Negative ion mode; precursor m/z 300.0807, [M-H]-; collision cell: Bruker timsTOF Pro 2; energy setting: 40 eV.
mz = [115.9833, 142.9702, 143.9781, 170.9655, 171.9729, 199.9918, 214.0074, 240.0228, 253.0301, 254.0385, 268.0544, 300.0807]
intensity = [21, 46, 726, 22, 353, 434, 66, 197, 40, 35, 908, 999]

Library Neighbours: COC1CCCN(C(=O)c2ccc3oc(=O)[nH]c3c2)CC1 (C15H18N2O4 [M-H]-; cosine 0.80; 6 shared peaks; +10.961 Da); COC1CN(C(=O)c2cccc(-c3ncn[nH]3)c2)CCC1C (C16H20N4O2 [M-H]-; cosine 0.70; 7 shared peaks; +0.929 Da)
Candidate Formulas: C14H17ClFNO3 (-0.4 ppm), C15H12F5N (-3.4 ppm), C10H12F5N3O2 (+10.0 ppm); 43 CHNOPSFCl formulas within 10 ppm
Formula: C14H17ClFNO3
Neutral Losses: CH4O (methanol) to 268.0544
Smiles: COC1CN(C(=O)c2cc(F)c(O)c(Cl)c2)CCC1C
